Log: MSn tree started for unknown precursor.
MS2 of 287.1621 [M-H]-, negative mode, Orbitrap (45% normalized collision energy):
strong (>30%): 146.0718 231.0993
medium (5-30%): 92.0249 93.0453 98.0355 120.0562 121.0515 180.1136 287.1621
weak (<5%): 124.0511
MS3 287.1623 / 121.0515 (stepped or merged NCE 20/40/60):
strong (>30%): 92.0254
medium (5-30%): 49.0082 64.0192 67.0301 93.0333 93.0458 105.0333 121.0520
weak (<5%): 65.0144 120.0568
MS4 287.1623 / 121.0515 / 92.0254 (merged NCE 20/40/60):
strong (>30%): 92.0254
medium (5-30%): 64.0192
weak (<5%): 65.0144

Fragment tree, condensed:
C14H19N6O-, minus C9H14N2O gives C5H5N4-, minus CH3N gives C4H2N3-
Formula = C14H20N6O
Smiles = CN(C(=O)c1n[nH]nc1-c1ccnn1C)C1CC(C)(C)C1
